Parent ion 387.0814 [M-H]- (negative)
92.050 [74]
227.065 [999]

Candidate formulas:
C22H16N2O3S (+1.3 ppm), C13H25ClN2O5S2 (-1.7 ppm), C10H16F4N8S2 (+2.9 ppm), C13H22ClFN2O6S (+4.0 ppm); 91 CHNOPSFCl formulas within 5 ppm
Assigned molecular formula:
C22H16N2O3S
Any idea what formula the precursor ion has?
C22H15N2O3S-
Formula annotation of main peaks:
227.065 C13H11N2S-, 92.050 C6H6N-
Sum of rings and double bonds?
16
Proposed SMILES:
O=C1c2ccccc2C2(O)N(c3ccccc3)C(=S)N(c3ccccc3)C12O
Which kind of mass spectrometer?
Orbitrap ID-X
Energy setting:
merged NCE 15/20/60
